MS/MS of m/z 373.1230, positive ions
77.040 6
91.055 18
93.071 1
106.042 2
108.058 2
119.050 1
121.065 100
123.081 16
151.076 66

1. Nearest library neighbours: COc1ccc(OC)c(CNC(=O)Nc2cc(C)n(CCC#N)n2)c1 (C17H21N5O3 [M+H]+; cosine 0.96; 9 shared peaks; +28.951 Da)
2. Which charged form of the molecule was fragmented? [M+H]+
3. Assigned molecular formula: C19H20N2O4S
4. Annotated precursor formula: C19H21N2O4S+
5. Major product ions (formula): 151.076 C9H11O2+, 121.065 C8H9O+, 91.055 C7H7+
6. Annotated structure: COc1ccc(OC)c(CNS(=O)(=O)c2cccc3cc(C)cnc23)c1
7. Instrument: Bruker timsTOF Pro 2
8. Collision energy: 40 eV
